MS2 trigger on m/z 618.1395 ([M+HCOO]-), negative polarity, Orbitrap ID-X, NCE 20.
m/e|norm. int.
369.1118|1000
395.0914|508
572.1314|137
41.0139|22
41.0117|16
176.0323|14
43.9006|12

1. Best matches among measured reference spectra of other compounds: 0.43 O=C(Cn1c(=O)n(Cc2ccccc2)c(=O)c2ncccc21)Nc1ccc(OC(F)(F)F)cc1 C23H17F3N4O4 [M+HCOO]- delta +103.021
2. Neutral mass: 573.1406
3. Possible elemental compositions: C25H22F3N7O4S (+1.2 ppm), C23H27F3N5O5PS (-1.7 ppm), C19H24F5N7O6S (-2.8 ppm), C19H31ClF3NO13 (-4.0 ppm), C18H33ClF4N5O3PS2 (+4.5 ppm); 345 CHNOPSFCl formulas within 5 ppm
4. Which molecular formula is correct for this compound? C25H22F3N7O4S
5. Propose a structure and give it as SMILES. CN(c1ccc(NC(=O)Nc2ccc(OC(F)(F)F)cc2)cc1)c1ccnc(Nc2cccc(S(N)(=O)=O)c2)n1
